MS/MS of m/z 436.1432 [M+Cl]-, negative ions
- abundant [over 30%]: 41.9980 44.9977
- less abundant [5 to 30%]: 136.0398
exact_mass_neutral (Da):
401.1739
Best-fit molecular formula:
C24H23N3O3
Which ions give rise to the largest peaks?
136.0398 C7H6NO2-; 41.9980 CNO-
Assigned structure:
O=C(Nc1ccc(CNC(=O)c2ccccc2OCC2CC2)cc1)c1ccncc1
MS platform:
Orbitrap ID-X
CE:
NCE 60%
